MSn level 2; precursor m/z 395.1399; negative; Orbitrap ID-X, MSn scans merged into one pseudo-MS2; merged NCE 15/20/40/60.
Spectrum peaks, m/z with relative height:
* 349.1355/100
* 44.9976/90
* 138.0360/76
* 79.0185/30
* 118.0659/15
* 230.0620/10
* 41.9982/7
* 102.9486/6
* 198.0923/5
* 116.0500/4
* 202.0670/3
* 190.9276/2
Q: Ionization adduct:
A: [M+HCOO]-
Q: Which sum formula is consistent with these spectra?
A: C21H19FN2O2
Q: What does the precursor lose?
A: CH2O2 (formic acid from the adduct) to 349.1355
Q: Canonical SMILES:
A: c1coc(C(CNC(=O)c2cccc(F)c2)N2CCc3ccccc32)c1
